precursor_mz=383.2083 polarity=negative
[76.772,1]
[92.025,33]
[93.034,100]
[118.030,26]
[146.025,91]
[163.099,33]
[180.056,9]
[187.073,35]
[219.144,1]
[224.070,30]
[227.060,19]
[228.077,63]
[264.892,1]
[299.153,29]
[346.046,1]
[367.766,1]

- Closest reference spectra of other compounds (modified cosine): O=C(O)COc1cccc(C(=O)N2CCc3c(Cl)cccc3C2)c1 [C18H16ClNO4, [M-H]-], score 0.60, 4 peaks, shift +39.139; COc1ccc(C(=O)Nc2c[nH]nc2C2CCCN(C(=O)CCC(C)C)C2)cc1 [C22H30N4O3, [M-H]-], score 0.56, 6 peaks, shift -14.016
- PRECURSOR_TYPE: [M-H]-
- Neutral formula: C21H28N4O3
- Assign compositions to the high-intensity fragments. 299.153 C16H19N4O2-, 228.077 C12H10N3O2-, 163.099 C8H11N4-, 93.034 C6H5O-, 92.025 C4H2N3-
- Proposed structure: CCCCC(=O)N1CCCC(c2n[nH]cc2NC(=O)c2ccc(OC)cc2)C1
- Instrument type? Bruker timsTOF Pro 2
- CE: 60 eV
- CCS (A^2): 207.0
